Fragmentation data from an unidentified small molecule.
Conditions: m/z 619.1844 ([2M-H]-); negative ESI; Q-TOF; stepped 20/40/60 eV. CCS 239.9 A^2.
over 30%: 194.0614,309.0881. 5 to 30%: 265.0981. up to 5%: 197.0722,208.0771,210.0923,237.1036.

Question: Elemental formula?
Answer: C17H14N2O4
Question: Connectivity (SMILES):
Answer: CC(NC(=O)c1cc(-c2ccco2)nc2ccccc12)C(=O)O
Question: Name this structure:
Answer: (2R)-2-{[2-(furan-2-yl)quinolin-4-yl]formamido}propanoic acid
